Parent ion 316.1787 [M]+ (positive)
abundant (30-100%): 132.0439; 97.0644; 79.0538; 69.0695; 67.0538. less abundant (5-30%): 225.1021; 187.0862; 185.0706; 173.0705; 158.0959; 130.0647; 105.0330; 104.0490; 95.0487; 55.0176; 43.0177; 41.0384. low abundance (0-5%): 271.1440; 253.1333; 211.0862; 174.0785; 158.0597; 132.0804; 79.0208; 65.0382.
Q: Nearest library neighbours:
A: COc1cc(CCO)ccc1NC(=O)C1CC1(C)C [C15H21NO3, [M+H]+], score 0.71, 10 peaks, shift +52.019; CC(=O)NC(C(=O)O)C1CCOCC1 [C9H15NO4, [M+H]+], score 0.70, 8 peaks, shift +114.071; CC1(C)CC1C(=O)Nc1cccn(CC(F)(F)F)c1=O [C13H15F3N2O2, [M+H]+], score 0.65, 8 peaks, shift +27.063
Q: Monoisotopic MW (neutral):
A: 316.1787
Q: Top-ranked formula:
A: C18H24N2O3
Q: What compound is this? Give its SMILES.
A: COCC(Nc1ccc2nc(C3CC3)oc2c1)C1CCOCC1
Q: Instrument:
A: Orbitrap ID-X
Q: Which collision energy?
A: NCE 60
